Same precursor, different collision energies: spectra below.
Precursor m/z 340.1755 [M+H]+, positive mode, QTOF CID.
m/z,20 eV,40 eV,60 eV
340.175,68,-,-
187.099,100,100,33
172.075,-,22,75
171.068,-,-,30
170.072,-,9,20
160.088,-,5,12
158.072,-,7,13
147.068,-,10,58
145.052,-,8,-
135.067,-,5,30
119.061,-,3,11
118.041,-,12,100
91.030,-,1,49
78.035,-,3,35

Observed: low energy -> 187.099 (C10H11N4+) base peak; high energy -> 118.041 (C6H4N3+) base peak.
Which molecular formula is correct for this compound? C16H20F3N5
Resolved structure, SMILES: Cc1cc(C#N)nc(NC2CC(N3CCC(C(F)(F)F)CC3)C2)n1
